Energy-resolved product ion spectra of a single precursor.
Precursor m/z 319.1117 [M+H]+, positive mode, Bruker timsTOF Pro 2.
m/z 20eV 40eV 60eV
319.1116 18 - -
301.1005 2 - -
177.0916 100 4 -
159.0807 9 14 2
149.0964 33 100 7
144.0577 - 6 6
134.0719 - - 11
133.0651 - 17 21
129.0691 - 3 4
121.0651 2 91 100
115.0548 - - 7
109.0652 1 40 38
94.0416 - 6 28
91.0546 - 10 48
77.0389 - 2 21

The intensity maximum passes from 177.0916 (C11H13O2+) at low energy to 121.0651 (C8H9O+) at high energy.
Q: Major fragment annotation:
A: 177.0916 C11H13O2+, 159.0807 C11H11O+, 149.0964 C10H13O+, 134.0719 C9H10O+, 133.0651 C9H9O+, 121.0651 C8H9O+, 109.0652 C7H9O+, 94.0416 C6H6O+
Q: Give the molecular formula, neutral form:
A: C16H18N2O3S
Q: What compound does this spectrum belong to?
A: (1r,3r)-3-hydroxy-1-(4-methoxyphenyl)-N-[(1,3-thiazol-2-yl)methyl]cyclobutane-1-carboxamide
Q: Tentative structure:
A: COc1ccc(C2(C(=O)NCc3nccs3)CC(O)C2)cc1
